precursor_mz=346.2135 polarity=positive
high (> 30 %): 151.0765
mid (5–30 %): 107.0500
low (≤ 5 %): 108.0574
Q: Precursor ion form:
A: [M+H]+
Q: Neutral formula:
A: C19H27N3O3
Q: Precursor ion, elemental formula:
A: C19H28N3O3+
Q: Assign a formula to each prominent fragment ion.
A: 151.0765 C9H11O2+, 107.0500 C7H7O+
Q: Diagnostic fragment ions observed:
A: 107.0500 = hydroxybenzyl
Q: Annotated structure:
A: C(c1ccc(OC)c(OC)c1)N1CCCC(c2nnc(CC)o2)C1C
Q: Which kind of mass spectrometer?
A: Bruker timsTOF Pro 2
Q: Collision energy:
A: 40 eV
Q: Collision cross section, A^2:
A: 187.7
